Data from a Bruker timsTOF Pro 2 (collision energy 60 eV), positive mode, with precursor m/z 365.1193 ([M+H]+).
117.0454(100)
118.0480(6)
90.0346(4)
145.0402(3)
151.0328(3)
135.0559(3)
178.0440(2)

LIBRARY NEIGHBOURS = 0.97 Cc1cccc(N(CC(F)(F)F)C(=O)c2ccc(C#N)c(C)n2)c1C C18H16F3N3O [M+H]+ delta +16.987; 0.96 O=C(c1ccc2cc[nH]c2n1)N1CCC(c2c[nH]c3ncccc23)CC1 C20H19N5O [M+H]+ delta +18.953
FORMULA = C18H16N6OS
FRAGMENTS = 117.0454 C7H5N2+
GROUPS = amide, pyridine, piperazine, thiophene, pyrimidine
NAME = 1-{1H-pyrrolo[2,3-b]pyridine-6-carbonyl}-4-{thieno[3,2-d]pyrimidin-4-yl}piperazine
SMILES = n1cnc(N2CCN(C(=O)c3ccc4cc[nH]c4n3)CC2)c2sccc12
